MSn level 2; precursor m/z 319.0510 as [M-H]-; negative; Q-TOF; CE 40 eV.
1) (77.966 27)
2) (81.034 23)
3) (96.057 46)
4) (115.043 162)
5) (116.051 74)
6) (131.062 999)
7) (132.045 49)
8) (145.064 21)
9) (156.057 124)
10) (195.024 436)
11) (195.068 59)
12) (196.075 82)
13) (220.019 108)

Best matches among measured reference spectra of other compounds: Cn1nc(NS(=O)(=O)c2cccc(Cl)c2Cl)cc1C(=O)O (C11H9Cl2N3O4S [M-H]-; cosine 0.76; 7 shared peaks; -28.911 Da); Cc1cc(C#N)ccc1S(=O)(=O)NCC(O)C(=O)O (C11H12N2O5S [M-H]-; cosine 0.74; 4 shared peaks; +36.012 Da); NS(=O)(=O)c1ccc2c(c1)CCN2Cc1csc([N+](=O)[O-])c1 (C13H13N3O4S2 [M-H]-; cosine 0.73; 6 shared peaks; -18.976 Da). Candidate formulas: C13H9F5N2O2 (-0.4 ppm), C13H12N4O4S (+1.1 ppm), C11H19Cl2FO5 (-3.4 ppm), C11H14F5O3P (-5.6 ppm), C9H14F2O10 (+8.7 ppm); 85 CHNOPSFCl formulas within 10 ppm. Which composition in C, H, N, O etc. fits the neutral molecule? C13H12N4O4S. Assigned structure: Cc1cccc(S(=O)(=O)Nc2cc(C(=O)O)n(C)n2)c1C#N.
